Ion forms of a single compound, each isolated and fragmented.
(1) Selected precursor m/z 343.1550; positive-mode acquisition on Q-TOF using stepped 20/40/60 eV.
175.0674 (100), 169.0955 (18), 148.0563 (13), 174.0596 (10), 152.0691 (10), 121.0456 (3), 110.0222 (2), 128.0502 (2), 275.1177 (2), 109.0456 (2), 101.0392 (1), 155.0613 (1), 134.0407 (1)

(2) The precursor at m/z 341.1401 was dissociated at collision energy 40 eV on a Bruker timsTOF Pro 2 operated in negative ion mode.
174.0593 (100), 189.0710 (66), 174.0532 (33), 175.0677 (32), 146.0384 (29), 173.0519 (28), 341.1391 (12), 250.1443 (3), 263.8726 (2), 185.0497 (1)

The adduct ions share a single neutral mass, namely 342.1477 from 343.1550 as [M+H]+; 342.1474 from 341.1401 as [M-H]-.
formula: C16H18F4N4
fragments: from the [M-H]- precursor, 175.0677 C10H8FN2-; 174.0593 C10H7FN2-; 173.0519 C10H6FN2-
smiles: Fc1ccc(C(NC2CCN(CC(F)(F)F)C2)c2ncc[nH]2)cc1
